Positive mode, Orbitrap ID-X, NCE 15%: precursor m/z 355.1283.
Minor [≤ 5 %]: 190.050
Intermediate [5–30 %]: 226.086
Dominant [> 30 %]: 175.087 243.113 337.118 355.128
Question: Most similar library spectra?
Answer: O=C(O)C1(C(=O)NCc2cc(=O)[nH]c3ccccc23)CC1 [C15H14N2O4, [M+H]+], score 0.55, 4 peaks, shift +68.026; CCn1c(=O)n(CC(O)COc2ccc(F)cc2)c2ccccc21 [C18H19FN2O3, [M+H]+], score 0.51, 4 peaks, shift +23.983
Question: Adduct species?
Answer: [M+H]+
Question: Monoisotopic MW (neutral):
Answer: 354.1216
Question: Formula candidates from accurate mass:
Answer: C19H18N2O5 (-1.5 ppm), C14H27ClN2O2S2 (+2.2 ppm), C12H20F6N2OS (+2.7 ppm); 45 CHNOPSFCl formulas within 5 ppm
Question: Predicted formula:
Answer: C19H18N2O5
Question: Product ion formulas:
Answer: 337.118 C19H17N2O4+, 243.113 C14H15N2O2+, 226.086 C14H12NO2+, 175.087 C10H11N2O+
Question: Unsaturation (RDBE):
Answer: 12
Question: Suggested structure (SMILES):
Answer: COc1ccc(C2=NN(C(=O)C3CC3C(=O)O)C(c3ccco3)C2)cc1
